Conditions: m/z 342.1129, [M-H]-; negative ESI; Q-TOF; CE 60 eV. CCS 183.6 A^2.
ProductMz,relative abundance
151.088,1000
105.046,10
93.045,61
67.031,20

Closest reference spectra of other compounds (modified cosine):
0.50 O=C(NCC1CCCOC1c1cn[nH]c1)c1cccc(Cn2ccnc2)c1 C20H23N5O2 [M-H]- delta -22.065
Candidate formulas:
C14H21N3O5S (0.0 ppm), C9H19ClFN7O4 (+8.9 ppm), C14H28Cl2NO2P (-9.6 ppm); 70 CHNOPSFCl formulas within 10 ppm
Top-ranked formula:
C14H21N3O5S
What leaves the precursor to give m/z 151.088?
C6H9NO4S
What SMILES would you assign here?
CC1CCC(C(=O)O)N1S(=O)(=O)c1cnn(C2CCOCC2)c1
